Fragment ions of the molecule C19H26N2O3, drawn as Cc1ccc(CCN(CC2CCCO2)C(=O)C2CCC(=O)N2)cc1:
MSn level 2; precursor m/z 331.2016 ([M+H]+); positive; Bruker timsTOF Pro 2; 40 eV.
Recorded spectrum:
84.045 9
91.055 9
117.070 8
119.086 100
220.170 12
